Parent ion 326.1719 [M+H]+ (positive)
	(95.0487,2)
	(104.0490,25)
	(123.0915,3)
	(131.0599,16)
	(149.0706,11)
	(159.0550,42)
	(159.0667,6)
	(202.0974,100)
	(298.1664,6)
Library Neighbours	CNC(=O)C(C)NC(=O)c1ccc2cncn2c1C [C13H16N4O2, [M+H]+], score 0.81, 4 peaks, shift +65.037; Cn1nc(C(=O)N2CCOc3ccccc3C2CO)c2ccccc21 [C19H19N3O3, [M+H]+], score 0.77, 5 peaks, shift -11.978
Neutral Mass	325.1651
Formula	C16H19N7O
Smiles	Cc1cc(C)n(CCNC(=O)c2ccc(C)c(-n3cnnn3)c2)n1
Name	EiM08-40251
Instrument	Orbitrap ID-X
Collision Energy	NCE 15/20/60 merged
